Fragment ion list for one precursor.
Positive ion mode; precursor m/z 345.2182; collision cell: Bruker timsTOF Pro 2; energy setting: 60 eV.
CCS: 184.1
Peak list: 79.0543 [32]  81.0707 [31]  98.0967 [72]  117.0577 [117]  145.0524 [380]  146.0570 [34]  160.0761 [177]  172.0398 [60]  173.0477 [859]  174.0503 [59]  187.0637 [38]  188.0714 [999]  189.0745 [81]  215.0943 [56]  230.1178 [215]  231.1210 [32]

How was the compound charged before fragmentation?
[M+H]+
Give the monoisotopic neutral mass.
344.2100
State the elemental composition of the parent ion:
C20H29N2O3+
Top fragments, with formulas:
230.1178 C14H16NO2+, 215.0943 C13H13NO2+, 188.0714 C11H10NO2+, 187.0637 C11H9NO2+, 160.0761 C10H10NO+, 98.0967 C6H12N+, 81.0707 C6H9+, 79.0543 C6H7+
Any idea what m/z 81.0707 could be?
C6H9+
Loss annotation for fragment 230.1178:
C6H13NO
From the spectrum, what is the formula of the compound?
C20H28N2O3
Rings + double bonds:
8
Groups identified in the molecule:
amide, alcohol, methoxy, benzene ring, indole, piperidine
What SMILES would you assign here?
CCCn1c(C)c(C(=O)N2CCC(C)C(O)C2)c2cc(OC)ccc21
